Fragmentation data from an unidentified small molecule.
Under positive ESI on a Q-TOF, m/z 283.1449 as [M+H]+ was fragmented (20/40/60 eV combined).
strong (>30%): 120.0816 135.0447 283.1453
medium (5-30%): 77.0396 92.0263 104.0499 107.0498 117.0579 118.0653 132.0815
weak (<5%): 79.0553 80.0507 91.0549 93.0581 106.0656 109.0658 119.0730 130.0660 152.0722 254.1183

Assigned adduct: [M+H]+. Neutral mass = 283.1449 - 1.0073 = 282.1376 Da.
22 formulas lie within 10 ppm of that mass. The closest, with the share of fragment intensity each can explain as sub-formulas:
C14H19FN2O3 -1.2 ppm, 99%
C17H18N2O2 +2.8 ppm, 99%
C14H22N2O2S -9.1 ppm, 99%
Parsimony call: C17H18N2O2 (+2.8 ppm, RDBE 10) beats C14H19FN2O3, which covers the fragments equally but needs more heteroatom kinds.
Which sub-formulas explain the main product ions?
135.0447 C8H7O2+, loss of C9H12N2; methylenedioxybenzyl or methoxybenzoyl
132.0815 C9H10N+, loss of C8H9NO2
120.0816 C8H10N+, loss of C9H9NO2
117.0579 C8H7N+, loss of C9H12NO2
107.0498 C7H7O+, loss of C10H12N2O
92.0263 C6H4O+, loss of C11H15N2O
77.0396 C6H5+, loss of C11H14N2O2; phenyl
Bond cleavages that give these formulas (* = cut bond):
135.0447 *C(=O)c1cccc(OC)c1
132.0815 *CCC(C*)c1ccncc1
107.0498 *c1cccc(OC)c1
92.0263 *Oc1cccc(*)c1
The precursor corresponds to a C17H18N2O2 species with structure c1cc(C2CCN(C(=O)c3cccc(OC)c3)C2)ccn1.
